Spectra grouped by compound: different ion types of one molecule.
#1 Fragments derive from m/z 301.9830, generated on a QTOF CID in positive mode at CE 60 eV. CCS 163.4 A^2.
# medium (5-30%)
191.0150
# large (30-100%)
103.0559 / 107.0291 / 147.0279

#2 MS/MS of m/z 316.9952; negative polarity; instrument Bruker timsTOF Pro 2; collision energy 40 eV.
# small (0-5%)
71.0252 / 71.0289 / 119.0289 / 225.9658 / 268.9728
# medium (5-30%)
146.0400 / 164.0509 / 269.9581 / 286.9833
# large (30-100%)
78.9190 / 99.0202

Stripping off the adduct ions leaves 318.0023 from 301.9830 as [M+H-NH3]+; 318.0025 from 316.9952 as [M-H]-.
{"formula": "C11H12BrFN2O3", "fragments": "from the [M-H]- precursor, 286.9833 C10H9BrFN2O2-, 164.0509 C9H7FNO-, 146.0400 C9H5FN-, 99.0202 C3H3N2O2-, 78.9190 Br-", "smiles": "Cc1c(Br)cc(F)cc1C(=O)NC(CO)C(N)=O"}
